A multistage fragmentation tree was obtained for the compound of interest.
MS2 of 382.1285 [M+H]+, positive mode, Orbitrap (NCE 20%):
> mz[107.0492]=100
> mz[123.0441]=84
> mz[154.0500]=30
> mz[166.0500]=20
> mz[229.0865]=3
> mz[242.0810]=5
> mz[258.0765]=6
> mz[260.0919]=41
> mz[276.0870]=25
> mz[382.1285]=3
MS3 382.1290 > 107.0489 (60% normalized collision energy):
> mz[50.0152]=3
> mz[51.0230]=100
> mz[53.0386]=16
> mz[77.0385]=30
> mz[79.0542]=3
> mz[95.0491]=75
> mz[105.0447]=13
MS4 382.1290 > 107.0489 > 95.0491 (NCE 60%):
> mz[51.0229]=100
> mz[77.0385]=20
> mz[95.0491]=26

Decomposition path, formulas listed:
C21H20NO6+ -(C14H13NO5)-> C7H7O+ -(C)-> C6H7O+
{"formula": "C21H19NO6", "name": "Lavendustin A", "smiles": "O=C(O)c1cc(N(Cc2ccccc2O)Cc2cc(O)ccc2O)ccc1O"}
